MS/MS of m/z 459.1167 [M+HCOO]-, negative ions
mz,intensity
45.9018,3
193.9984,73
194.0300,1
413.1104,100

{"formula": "C17H18ClF3N6O", "groups": "tertiary amine; urea; benzene ring; piperazine; pyrimidine; trifluoromethyl; aryl chloride", "smiles": "CN1CCN(c2ncc(NC(=O)Nc3ccc(Cl)c(C(F)(F)F)c3)cn2)CC1", "instrument": "Orbitrap ID-X", "collision_energy": "NCE 15%"}
